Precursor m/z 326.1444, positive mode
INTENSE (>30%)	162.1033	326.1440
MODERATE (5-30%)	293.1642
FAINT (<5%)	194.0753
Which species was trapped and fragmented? [M+H]+. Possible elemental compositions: C12H22F2N3O3P (+1.3 ppm), C17H19N5S (+3.1 ppm), C12H25FN3O2PS (-5.5 ppm), C14H17F2N5O2 (+6.4 ppm), C11H24N3O6P (-9.7 ppm); 37 CHNOPSFCl formulas within 10 ppm. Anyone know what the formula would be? C17H19N5S. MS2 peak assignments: 162.1033 C9H12N3+. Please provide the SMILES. Cc1ccc2[nH]c(SCc3nnc(C4CC4)n3C3CC3)nc2c1. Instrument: Bruker timsTOF Pro 2. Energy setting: 20 eV. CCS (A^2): 181.0.
